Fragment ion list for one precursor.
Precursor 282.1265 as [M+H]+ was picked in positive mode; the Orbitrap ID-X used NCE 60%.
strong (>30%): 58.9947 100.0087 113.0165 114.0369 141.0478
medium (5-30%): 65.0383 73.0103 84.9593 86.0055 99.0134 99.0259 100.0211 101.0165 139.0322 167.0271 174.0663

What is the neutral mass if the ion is [M+H]+? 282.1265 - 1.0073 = 281.1192 Da.
Formula: C13H19N3O2S, -2.0 ppm, RDBE 6 (one of 10 candidates at 5 ppm).
Working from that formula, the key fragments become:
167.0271 C7H7N2OS+, loss of C6H13NO
141.0478 C6H9N2S+, loss of C7H11NO2
139.0322 C6H7N2S+, loss of C7H13NO2
113.0165 C4H5N2S+, loss of C9H15NO2
101.0165 C3H5N2S+, loss of C10H15NO2
100.0087 C3H4N2S+, loss of C10H16NO2
86.0055 C3H4NS+, loss of C10H16N2O2
65.0383 C5H5+, loss of C8H15N3O2S
Pieces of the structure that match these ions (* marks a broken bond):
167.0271 *C(=O)c1cnc(NC2CC2)s1
141.0478 *c1cnc(NC2CC2)s1
139.0322 *c1cnc(NC2CC2)s1
101.0165 *Nc1ncc(*)s1
Conclusion: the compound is CC(NC(=O)c1cnc(NC2CC2)s1)C1CCOC1, formula C13H19N3O2S.
